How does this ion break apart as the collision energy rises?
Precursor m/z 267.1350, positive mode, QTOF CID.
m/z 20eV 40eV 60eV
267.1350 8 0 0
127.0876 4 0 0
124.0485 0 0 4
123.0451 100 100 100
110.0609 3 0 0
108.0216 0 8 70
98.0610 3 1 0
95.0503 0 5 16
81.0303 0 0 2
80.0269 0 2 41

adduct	[M+H]+
fragments	123.0451 C7H7O2+; 108.0216 C6H4O2+; 95.0503 C6H7O+; 80.0269 C5H4O+
formula	C13H18N2O4
name	1-(2-ethylfuran-3-carbonyl)-4-hydroxypiperidine-4-carboxamide
smiles	c1cc(C(=O)N2CCC(O)(C(N)=O)CC2)c(CC)o1
